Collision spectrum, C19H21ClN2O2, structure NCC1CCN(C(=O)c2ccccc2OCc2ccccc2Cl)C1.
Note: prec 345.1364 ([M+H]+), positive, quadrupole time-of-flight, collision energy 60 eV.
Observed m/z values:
peaks = [(125.016, 100, "C7H6Cl+"), (89.039, 13, "C7H5+"), (99.000, 6)]
